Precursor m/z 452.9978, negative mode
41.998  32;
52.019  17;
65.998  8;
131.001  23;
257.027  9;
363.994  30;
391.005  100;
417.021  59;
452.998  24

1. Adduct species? [M-H]-
2. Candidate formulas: C10H9F6N6O4PS (+0.7 ppm), C18H15ClN2O6S2 (-2.0 ppm), C19H10F3O8P (-3.2 ppm), C26H11ClO4S (-3.5 ppm), C9H13F6N2O8PS (+3.6 ppm); 213 CHNOPSFCl formulas within 5 ppm
3. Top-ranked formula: C18H15ClN2O6S2
4. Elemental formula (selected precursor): C18H14ClN2O6S2-
5. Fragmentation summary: 417.021 C18H13N2O6S2-; 131.001 C4H4ClN2O-; 65.998 C3NO-; 52.019 C3H2N-
6. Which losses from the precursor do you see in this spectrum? ClH (hydrogen chloride) to 417.021
7. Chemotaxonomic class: Benzodioxoles
8. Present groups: ketone; sulfonamide; benzene ring; thiophene; aryl chloride
9. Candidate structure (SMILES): Cc1cc2c(cc1CC(=O)c1sccc1S(=O)(=O)Nc1onc(C)c1Cl)OCO2
10. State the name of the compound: Sitaxsentan
11. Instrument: Orbitrap ID-X
12. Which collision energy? 30% (normalized)
